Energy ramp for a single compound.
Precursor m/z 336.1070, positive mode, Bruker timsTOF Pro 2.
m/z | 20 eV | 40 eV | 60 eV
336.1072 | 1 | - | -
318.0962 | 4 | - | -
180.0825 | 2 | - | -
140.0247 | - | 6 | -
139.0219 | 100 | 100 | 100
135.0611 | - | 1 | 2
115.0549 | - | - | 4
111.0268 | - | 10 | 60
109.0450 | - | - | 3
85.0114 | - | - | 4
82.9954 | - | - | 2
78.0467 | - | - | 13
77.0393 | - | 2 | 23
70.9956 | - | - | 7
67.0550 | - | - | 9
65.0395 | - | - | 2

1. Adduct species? [M+H]+
2. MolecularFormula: C17H18FNO3S
3. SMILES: Cc1cc(C(=O)NCC(Cc2cccc(F)c2)C(=O)O)c(C)s1
